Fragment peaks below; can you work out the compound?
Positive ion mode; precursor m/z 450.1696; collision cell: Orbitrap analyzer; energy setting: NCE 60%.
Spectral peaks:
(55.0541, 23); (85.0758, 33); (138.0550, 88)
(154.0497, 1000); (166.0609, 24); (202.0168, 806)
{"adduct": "[M+H]+", "formula": "C21H27N3O6S", "smiles": "CCOc1ccc(N(C)C(=O)C2CCCN2S(=O)(=O)c2cc(C(=O)OC)n(C)c2)cc1", "name": "METHYL 4-({2-[(4-ETHOXYPHENYL)(METHYL)CARBAMOYL]PYRROLIDIN-1-YL}SULFONYL)-1-METHYL-1H-PYRROLE-2-CARBOXYLATE"}
